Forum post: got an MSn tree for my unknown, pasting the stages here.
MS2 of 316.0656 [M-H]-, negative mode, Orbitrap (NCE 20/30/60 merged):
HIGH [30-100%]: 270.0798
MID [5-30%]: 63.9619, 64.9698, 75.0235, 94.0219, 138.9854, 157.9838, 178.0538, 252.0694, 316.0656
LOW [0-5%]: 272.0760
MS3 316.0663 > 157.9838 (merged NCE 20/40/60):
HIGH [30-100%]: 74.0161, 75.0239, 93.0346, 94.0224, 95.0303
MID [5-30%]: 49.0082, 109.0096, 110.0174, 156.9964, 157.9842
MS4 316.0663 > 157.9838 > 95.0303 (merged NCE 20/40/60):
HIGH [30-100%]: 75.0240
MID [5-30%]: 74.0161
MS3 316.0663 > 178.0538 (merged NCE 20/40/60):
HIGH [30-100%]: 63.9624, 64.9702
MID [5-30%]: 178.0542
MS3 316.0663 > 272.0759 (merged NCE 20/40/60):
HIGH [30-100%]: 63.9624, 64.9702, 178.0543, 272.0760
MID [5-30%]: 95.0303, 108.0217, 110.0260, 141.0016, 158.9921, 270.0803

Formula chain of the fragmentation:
C13H15FNO5S- -(C7H12NO3)-> C6H3FO2S-
C13H15FNO5S- -(C7H3FO2)-> C6H12NO3S-
C13H15FNO5S- -(CO2)-> C12H15FNO3S-
1. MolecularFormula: C13H16FNO5S
2. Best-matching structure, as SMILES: COC1CCN(S(=O)(=O)c2ccc(C(=O)O)cc2F)CC1
